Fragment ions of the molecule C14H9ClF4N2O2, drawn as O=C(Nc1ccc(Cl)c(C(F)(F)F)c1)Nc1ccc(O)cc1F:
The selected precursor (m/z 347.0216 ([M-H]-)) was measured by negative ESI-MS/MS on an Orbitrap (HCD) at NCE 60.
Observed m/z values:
MZ=41.998 | RelativeIntensity=0.54 | annotation=CNO-
MZ=76.019 | RelativeIntensity=0.15 | annotation=C5H2N-
MZ=78.034 | RelativeIntensity=0.30 | annotation=C5H4N-
MZ=95.013 | RelativeIntensity=0.15
MZ=104.014 | RelativeIntensity=0.41
MZ=106.029 | RelativeIntensity=0.13 | annotation=C6H4NO-
MZ=125.027 | RelativeIntensity=0.21
MZ=126.035 | RelativeIntensity=0.58
MZ=147.019 | RelativeIntensity=0.10
MZ=152.014 | RelativeIntensity=1.00
MZ=193.998 | RelativeIntensity=0.94 | annotation=C7H4ClF3N-
MZ=217.998 | RelativeIntensity=0.10
MZ=223.030 | RelativeIntensity=0.08 | annotation=C13H4FN2O-
MZ=243.036 | RelativeIntensity=0.17
MZ=251.025 | RelativeIntensity=0.11
MZ=262.035 | RelativeIntensity=0.09
MZ=263.042 | RelativeIntensity=0.09 | annotation=C13H6F3N2O-
MZ=291.038 | RelativeIntensity=0.16 | annotation=C14H6F3N2O2-
MZ=299.019 | RelativeIntensity=0.10 | annotation=C13H7ClF3N2O-
MZ=326.006 | RelativeIntensity=0.12
